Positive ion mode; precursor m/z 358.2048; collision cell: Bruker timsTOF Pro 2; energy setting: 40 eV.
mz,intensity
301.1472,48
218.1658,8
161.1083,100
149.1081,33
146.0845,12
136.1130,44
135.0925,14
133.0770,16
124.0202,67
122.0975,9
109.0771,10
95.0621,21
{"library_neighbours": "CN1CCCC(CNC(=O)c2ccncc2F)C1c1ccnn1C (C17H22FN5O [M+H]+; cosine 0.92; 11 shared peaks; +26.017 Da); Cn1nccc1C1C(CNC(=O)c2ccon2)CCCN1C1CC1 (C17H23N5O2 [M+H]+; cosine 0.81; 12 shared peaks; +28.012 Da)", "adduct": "[M+H]+", "neutral_mass": "357.1965", "candidate_formulas": "C19H24FN5O (+2.9 ppm), C11H28FN7O3S (+4.7 ppm), C15H33Cl2N3O2 (+7.1 ppm), C13H29F2N5O2S (-9.7 ppm); 38 CHNOPSFCl formulas within 10 ppm", "formula": "C19H24FN5O", "fragments": "301.1472 C16H18FN4O+; 124.0202 C6H3FNO+", "smiles": "C1CC1N1CCCC(CNC(=O)c2ccncc2F)C1c1ccnn1C", "name": "N-{[(2R,3S)-1-cyclopropyl-2-(1-methyl-1H-pyrazol-5-yl)piperidin-3-yl]methyl}-3-fluoropyridine-4-carboxamide"}
